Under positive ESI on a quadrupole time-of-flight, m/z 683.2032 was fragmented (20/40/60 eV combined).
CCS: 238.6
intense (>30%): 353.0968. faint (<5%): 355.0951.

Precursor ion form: [2M+Na]+
Give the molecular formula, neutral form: C14H22N2O3S2
